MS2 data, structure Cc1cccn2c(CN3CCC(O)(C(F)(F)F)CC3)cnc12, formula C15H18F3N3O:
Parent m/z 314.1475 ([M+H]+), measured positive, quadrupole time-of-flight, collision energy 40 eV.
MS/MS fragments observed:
moz = np.array([314.148, 182.079, 164.069, 152.068, 147.091, 146.085, 133.077, 132.063])
height = np.array([57, 826, 22, 56, 29, 28, 999, 46])
annotation = ["C15H19F3N3O+", "C7H11F3NO+", "C7H9F3N+", "C6H9F3N+", "C9H11N2+", "", "", "C6H8F2N+"]
